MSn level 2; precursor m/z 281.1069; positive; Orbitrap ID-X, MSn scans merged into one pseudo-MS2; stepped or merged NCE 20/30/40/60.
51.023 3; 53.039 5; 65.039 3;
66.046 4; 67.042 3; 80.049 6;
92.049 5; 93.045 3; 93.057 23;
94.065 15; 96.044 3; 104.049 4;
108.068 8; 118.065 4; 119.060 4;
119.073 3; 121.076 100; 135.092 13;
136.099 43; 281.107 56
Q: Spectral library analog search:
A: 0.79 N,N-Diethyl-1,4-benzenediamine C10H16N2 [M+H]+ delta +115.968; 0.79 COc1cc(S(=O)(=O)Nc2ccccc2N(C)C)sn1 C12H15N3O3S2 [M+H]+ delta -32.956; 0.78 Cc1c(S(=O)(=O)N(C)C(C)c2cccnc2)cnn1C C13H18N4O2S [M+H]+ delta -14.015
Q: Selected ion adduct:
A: [M+H]+
Q: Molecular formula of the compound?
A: C12H16N4O2S
Q: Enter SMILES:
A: CCN(c1cccnc1C)S(=O)(=O)c1ccnn1C
